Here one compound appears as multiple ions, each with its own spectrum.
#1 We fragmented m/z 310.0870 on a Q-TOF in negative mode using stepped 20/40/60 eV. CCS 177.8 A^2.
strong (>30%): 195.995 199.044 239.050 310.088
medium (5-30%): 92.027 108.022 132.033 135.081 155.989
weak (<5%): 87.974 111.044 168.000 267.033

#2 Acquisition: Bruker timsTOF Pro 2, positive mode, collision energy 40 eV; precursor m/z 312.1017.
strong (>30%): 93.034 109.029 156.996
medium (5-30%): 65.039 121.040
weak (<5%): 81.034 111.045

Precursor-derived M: 311.0943 from 310.0870 as [M-H]-; 311.0944 from 312.1017 as [M+H]+.
Formula: C13H17N3O4S
Fragments: from the [M-H]- precursor, 199.044 C9H11O3S-, 155.989 C4H2N3O2S-, 135.081 C9H11O-
Smiles: CCc1nnc(NS(=O)(=O)c2ccc(OC(C)C)cc2)o1
Name: N-(5-ethyl-1,3,4-oxadiazol-2-yl)-4-(propan-2-yloxy)benzene-1-sulfonamide
